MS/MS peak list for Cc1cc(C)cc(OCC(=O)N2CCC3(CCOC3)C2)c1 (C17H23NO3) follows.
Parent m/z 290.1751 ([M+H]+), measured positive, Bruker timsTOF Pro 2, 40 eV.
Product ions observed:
strong (>30%): 135.0811 [C9H11O+] 140.1075 [C8H14NO+] 105.0704 [C8H9+] 126.0920 [C7H12NO+] 97.0651 [C6H9O+] 141.0789 [C7H11NO2+] 82.0653 [C5H8N+] 107.0860 [C8H11+]
medium (5-30%): 79.0542 [C6H7+] 139.0997 [C8H13NO+] 91.0547 [C7H7+] 128.1077 [C7H14NO+] 112.0759 [C6H10NO+] 98.0625 99.0683 [C5H9NO+] 140.0710 [C7H10NO2+] 97.0889 [C6H11N+] 96.0812 [C6H10N+] 98.0968 [C6H12N+] 84.0811 [C5H10N+]
